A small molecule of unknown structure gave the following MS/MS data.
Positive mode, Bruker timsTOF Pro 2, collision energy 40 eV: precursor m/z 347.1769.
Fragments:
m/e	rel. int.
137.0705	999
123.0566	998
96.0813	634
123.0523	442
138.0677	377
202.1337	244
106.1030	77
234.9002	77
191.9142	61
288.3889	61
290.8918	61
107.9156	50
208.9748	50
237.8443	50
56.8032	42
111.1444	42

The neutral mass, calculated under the [M+Na]+ assumption, is 347.1769 - 22.9892 = 324.1877 Da.
Taking C17H28N2O2S from the 27 candidates at 10 ppm (+1.6 ppm error, RDBE 5).
Key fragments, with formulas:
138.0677 C8H10O2+, loss of C9H18N2NaS
137.0705 C7H9N2O+, loss of C10H19NaOS
123.0566 C6H7N2O+, loss of C11H21NaOS
123.0523 C4H8N2NaO+, loss of C13H20OS
96.0813 C6H10N+, loss of C11H18NNaO2S
For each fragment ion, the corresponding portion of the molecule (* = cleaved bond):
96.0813 *NC(*)CC1CCC1
This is N-[(2R)-3-cyclobutyl-1-(octahydro-2H-1,4-benzothiazin-4-yl)-1-oxopropan-2-yl]acetamide (C17H28N2O2S): CC(=O)NC(CC1CCC1)C(=O)N1CCSC2CCCCC21
Without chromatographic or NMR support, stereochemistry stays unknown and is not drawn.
